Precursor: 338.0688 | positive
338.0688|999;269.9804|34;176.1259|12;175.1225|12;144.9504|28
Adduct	[M+H]+
Formula	C18H12ClN3O2
Instrument	Orbitrap ID-X
Collision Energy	20% (normalized)
